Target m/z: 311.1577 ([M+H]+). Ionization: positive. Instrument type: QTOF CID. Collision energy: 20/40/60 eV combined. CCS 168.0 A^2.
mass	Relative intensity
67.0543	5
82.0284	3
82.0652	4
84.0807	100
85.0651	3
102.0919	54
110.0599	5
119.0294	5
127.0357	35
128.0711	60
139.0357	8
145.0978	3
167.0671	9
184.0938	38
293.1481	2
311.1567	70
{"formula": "C16H20F2N2O2", "smiles": "O=C(NCC1(c2ccc(F)cc2F)CC1)N1CCCC(O)C1"}
